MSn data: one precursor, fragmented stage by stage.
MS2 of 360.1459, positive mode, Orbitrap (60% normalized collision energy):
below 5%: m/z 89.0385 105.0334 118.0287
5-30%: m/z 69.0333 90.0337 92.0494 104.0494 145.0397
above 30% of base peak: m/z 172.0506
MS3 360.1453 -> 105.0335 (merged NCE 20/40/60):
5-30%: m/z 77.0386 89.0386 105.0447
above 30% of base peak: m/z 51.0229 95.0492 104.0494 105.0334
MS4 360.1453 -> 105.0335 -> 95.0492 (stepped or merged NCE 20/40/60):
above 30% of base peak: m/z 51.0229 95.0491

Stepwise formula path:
C20H18N5O2+ -(C13H13N5O)-> C7H5O+
{"adduct": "[M+H]+", "formula": "C20H17N5O2", "smiles": "c1ncnn1-c1ccccc1C(=O)NCCc1coc(-c2ccccc2)n1"}
